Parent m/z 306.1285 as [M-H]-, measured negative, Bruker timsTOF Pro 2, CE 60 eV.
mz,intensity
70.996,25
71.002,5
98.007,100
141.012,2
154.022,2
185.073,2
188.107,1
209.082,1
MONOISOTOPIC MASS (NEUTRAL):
307.1354
Chemical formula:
C15H21N3O2S
Precursor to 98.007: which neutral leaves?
C11H16N2O2
Predicted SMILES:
Cc1nc(CNC(=O)CC2CC3CCC2C3)sc1C(N)=O
